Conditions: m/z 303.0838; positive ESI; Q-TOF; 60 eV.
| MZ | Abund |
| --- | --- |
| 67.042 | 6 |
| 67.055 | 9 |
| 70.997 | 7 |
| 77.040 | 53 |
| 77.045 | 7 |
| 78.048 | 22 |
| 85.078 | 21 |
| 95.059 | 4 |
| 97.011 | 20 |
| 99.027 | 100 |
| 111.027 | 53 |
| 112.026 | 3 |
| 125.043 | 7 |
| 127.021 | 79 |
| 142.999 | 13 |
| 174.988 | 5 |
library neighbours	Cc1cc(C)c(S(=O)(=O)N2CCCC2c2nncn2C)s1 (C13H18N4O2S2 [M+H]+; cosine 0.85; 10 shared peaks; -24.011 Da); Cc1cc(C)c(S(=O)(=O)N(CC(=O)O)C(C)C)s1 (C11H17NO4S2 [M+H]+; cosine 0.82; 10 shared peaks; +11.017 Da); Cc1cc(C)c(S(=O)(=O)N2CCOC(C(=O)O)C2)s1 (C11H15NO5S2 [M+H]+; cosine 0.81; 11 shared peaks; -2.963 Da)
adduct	[M+H]+
formula	C12H18N2O3S2
precursor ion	C12H19N2O3S2+
fragments	111.027 C6H7S+; 99.027 C5H7S+; 85.078 C4H9N2+
rdbe	5
smiles	Cc1cc(C)c(S(=O)(=O)N2CCCNC(=O)C2C)s1
